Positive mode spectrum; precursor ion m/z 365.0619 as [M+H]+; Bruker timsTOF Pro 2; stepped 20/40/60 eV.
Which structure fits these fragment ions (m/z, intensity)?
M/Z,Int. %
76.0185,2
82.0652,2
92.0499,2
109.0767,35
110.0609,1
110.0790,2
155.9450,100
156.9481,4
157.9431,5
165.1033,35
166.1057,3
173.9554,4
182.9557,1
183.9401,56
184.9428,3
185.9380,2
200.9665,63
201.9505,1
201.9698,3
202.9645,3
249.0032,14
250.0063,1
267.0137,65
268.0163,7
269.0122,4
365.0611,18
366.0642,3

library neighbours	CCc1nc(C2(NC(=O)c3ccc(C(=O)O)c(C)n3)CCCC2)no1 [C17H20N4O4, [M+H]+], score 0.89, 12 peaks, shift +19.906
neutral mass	364.0535
formula	C15H17BrN4O2
fragments	267.0137 C11H12BrN2O+, 200.9665 C6H6BrN2O+, 183.9401 C6H3BrNO+, 165.1033 C9H13N2O+, 155.9450 C5H3BrN+
smiles	CCc1nc(C2(NC(=O)c3ccc(Br)cn3)CCCC2)no1
